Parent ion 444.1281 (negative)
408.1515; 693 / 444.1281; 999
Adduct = [M+Cl]-
Formula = C23H21F2N3O2
Precursor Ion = C23H21ClF2N3O2-
Fragments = 408.1515 C23H20F2N3O2-
Neutral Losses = ClH (hydrogen chloride) to 408.1515
Smiles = Cc1cc(CNC(=O)c2cncc(C(=O)NCc3ccc(F)c(C)c3)c2)ccc1F
Instrument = Orbitrap ID-X
Collision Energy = NCE 20%
